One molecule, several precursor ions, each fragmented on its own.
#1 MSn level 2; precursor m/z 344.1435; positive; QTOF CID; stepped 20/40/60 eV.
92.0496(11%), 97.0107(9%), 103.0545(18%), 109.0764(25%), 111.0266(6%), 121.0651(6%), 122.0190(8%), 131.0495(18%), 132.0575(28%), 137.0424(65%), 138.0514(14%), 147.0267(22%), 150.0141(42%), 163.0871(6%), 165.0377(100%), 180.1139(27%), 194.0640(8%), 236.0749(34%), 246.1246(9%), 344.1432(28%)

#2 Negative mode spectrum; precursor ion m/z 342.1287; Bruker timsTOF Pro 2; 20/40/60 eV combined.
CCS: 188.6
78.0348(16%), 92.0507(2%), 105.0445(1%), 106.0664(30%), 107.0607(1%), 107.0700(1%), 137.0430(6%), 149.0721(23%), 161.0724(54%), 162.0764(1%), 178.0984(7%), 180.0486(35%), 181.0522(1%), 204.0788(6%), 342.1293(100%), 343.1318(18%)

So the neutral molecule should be 343.1362 from 344.1435 as [M+H]+; 343.1360 from 342.1287 as [M-H]-.
1. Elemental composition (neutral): C18H21N3O2S
2. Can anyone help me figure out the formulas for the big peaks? from the [M+H]+ precursor, 236.0749 C12H14NO2S+, 180.1139 C9H14N3O+, 165.0377 C9H9OS+, 137.0424 C8H9S+, 109.0764 C6H9N2+
3. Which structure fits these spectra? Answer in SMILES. Cc1ccc(C2CC2C(=O)NCCC(=O)NCc2cccnc2)s1
